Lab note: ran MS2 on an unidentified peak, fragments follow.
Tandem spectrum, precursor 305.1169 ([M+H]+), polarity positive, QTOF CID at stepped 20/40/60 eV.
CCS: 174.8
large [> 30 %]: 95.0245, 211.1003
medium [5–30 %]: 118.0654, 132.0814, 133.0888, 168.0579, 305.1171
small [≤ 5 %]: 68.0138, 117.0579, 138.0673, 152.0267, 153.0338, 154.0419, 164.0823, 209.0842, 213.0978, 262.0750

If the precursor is [M+H]+, then M = 305.1169 - 1.0073 = 304.1096 Da.
Of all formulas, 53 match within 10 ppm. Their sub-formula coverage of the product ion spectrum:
C10H14F2N6O3 +0.3 ppm, 99%
C15H17ClN4O +1.8 ppm, 99%
C14H17N4O2P +2.3 ppm, 99%
Equally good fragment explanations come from C15H17ClN4O and C10H14F2N6O3. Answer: C15H17ClN4O, with +1.8 ppm error and RDBE 9.
Top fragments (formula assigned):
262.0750 C13H13ClN3O+, loss of C2H5N
211.1003 C11H16ClN2+, loss of C4H2N2O
168.0579 C9H11ClN+, loss of C6H7N3O
164.0823 C8H10N3O+, loss of C7H8ClN
133.0888 C9H11N+, loss of C6H7ClN3O
132.0814 C9H10N+, loss of C6H8ClN3O
118.0654 C8H8N+, loss of C7H10ClN3O
95.0245 C4H3N2O+, loss of C11H15ClN2
Here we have 1-(5-chloro-2-methylphenyl)-4-(1H-pyrazole-4-carbonyl)piperazine, C15H17ClN4O, whose SMILES is Cc1ccc(Cl)cc1N1CCN(C(=O)c2cn[nH]c2)CC1.
